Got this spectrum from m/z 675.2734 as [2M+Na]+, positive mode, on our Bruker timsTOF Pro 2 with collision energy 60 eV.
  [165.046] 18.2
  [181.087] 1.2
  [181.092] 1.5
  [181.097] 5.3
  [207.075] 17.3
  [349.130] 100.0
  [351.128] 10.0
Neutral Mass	326.1413
Formula	C14H22N4O3S
Smiles	CCc1nc(CNC(=O)NC2CCCN(C(=O)OC)C2)cs1
